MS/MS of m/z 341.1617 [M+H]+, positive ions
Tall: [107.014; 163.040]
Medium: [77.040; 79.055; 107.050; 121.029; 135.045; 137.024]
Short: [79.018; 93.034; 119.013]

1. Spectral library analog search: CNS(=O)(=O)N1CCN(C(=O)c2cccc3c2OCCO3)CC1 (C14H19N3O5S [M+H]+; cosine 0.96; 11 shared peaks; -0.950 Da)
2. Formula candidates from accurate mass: C18H20N4O3 (+2.6 ppm), C12H21N8O2P (+5.6 ppm), C15H30ClO4P (-7.6 ppm), C23H20N2O (-9.2 ppm); 48 CHNOPSFCl formulas within 10 ppm
3. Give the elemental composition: C18H20N4O3
4. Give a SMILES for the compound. O=C(c1cccc2c1OCCO2)N1CCCN(c2cccnn2)CC1
5. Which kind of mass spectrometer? Bruker timsTOF Pro 2
6. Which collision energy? 60 eV
7. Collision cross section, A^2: 173.3
